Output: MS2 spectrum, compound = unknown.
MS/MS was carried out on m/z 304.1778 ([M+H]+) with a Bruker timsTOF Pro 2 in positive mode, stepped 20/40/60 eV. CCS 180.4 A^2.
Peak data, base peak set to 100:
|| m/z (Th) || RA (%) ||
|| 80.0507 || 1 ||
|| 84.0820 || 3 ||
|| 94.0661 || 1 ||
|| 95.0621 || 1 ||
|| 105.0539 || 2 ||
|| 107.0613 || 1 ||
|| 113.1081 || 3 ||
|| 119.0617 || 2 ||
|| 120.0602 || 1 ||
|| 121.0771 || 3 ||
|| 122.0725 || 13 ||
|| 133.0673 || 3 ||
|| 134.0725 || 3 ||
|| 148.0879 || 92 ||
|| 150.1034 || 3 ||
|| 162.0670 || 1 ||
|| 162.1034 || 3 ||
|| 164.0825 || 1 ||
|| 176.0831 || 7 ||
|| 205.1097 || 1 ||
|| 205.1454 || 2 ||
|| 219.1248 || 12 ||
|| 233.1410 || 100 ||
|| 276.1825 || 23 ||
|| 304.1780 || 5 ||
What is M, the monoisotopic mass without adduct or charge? 303.1695. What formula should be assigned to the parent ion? C15H22N5O2+. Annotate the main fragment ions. 276.1825 C14H22N5O+; 233.1410 C12H17N4O+; 148.0879 C8H10N3+. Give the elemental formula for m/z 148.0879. C8H10N3+. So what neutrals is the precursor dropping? CO (carbon monoxide) to 276.1825. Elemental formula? C15H21N5O2. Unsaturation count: 8. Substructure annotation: lactam, tertiary amine, pyrazole. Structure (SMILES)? n1cc(-c2cc(CN3CCCNC(=O)C3C)on2)c(C)n1C.
